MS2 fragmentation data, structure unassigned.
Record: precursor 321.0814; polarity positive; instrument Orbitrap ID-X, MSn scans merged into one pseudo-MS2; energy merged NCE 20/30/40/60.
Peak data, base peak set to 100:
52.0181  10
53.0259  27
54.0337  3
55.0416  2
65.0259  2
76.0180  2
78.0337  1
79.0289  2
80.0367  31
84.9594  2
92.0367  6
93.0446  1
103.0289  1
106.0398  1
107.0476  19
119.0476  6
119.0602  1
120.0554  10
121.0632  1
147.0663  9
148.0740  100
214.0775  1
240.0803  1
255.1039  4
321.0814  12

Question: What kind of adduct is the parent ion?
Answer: [M+H]+
Question: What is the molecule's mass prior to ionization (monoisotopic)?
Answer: 320.0743
Question: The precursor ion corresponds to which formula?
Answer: C14H14FN4O2S+
Question: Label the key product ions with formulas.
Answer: 148.0740 C7H8N4+; 147.0663 C7H7N4+; 120.0554 C6H6N3+
Question: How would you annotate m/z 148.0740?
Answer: C7H8N4+
Question: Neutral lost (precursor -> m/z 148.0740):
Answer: C7H6FO2S
Question: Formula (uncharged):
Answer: C14H13FN4O2S
Question: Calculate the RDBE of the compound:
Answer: 10
Question: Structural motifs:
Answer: sulfonamide, benzene ring, pyridine, aryl fluoride
Question: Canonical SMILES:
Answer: Cc1nc2c(NS(=O)(=O)c3ccc(F)c(C)c3)cccn2n1
Question: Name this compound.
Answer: 4-FLUORO-3-METHYL-N-{2-METHYL-[1,2,4]TRIAZOLO[1,5-A]PYRIDIN-8-YL}BENZENE-1-SULFONAMIDE
